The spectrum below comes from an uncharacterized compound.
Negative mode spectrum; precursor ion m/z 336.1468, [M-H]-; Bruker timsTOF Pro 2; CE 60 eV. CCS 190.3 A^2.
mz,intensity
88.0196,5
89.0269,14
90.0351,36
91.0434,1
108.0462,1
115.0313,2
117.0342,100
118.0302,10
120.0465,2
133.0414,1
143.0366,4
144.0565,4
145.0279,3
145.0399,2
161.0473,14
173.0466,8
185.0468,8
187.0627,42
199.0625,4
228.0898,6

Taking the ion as [M-H]-, the neutral mass is 336.1468 + 1.0073 = 337.1541 Da.
Mass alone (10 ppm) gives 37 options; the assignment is C18H19N5O2, error +0.6 ppm, RDBE 12.
Candidate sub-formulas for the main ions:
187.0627 C9H7N4O-, loss of C9H11NO
161.0473 C7H5N4O-, loss of C11H13NO
117.0342 C8H5O-, loss of C10H13N5O
90.0351 C6H4N-, loss of C12H14N4O2
89.0269 C6H3N-, loss of C12H15N4O2
Solution: N-[1-(2-methoxyphenyl)pyrrolidin-3-yl]-1H-1,2,3-benzotriazole-5-carboxamide (C18H19N5O2), SMILES COc1ccccc1N1CCC(NC(=O)c2ccc3[nH]nnc3c2)C1.
